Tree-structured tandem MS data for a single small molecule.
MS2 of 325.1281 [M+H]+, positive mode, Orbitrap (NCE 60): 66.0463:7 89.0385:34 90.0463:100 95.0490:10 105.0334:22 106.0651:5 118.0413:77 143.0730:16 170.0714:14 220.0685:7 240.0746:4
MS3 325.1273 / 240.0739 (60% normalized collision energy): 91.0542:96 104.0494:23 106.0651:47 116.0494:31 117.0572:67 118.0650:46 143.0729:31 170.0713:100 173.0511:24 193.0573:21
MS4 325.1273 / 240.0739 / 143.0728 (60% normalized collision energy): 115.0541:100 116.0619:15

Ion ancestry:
C15H16F3N4O+, minus C4H7NO gives C11H9F3N3+, minus CF3N2 gives C10H9N+
formula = C15H15F3N4O
smiles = Nc1cn(Cc2ccc(C(=O)NC3CC3)cc2)nc1C(F)(F)F
